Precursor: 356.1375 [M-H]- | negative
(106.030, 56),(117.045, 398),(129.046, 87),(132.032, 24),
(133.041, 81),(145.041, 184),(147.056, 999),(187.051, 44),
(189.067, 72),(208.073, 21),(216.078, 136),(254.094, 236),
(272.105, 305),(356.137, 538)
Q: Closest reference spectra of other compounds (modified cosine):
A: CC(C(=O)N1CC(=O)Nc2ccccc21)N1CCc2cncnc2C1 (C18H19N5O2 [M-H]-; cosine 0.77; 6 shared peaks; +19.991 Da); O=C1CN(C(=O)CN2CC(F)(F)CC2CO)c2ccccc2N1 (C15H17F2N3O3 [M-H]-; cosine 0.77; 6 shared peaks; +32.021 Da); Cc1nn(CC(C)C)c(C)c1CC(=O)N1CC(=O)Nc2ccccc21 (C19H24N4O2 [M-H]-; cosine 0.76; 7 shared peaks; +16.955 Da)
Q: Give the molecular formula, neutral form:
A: C17H19N5O4
Q: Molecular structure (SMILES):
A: O=C(CN1CC(O)CC1c1nc(C)no1)N1CC(=O)Nc2ccccc21
Q: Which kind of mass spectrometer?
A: Bruker timsTOF Pro 2
Q: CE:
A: stepped 20/40/60 eV
Q: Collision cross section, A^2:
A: 182.1
